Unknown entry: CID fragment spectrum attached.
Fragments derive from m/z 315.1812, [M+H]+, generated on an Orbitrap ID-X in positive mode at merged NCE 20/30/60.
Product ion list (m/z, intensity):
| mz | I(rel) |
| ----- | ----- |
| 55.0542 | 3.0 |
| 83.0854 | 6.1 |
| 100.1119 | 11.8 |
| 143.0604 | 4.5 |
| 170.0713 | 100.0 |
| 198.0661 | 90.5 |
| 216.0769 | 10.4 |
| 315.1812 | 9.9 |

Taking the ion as [M+H]+, the neutral mass is 315.1812 - 1.0073 = 314.1739 Da.
A 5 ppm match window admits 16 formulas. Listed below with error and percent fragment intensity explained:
C9H26N6O4S +1.0 ppm, 98%
C17H22N4O2 -1.1 ppm, 100%
C8H24FN8O2P -1.5 ppm, 100%
C12H23ClN8 +1.6 ppm, 54%
C9H24ClFN8O -2.0 ppm, 54%
Result: C17H22N4O2 (-1.1 ppm, RDBE 9). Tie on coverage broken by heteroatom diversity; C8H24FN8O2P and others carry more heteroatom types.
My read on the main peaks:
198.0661 C11H8N3O+, loss of C6H15NO
170.0713 C10H8N3+, loss of C7H15NO2
143.0604 C9H7N2+, loss of C8H16N2O2
100.1119 C6H14N+, loss of C11H9N3O2
83.0854 C6H11+, loss of C11H12N4O2
Hence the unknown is CCC(C)C(CO)NC(=O)c1cccc(Nc2ncccn2)c1, corresponding to C17H22N4O2.
